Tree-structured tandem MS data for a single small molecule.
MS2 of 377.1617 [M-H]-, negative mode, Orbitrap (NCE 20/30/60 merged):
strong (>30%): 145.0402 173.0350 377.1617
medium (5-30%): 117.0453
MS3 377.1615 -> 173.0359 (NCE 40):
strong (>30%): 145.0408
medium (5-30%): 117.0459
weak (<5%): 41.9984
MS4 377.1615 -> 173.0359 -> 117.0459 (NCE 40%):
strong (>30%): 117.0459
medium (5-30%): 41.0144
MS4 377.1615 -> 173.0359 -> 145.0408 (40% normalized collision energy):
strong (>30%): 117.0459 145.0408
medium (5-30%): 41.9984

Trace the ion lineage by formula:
C21H21N4O3- -(C12H16N2O)-> C9H5N2O2- -(C2O2)-> C7H5N2-
C21H21N4O3- -(C12H16N2O)-> C9H5N2O2- -(CO)-> C8H5N2O-
- Neutral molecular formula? C21H22N4O3
- Any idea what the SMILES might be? O=c1[nH]c2ccccc2n1CC(=O)N1CCCN(C(=O)c2ccccc2)CC1
